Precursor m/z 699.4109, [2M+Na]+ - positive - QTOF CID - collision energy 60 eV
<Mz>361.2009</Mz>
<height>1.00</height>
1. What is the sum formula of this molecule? C20H26N4O
2. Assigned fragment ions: 361.2009 C20H26N4NaO+
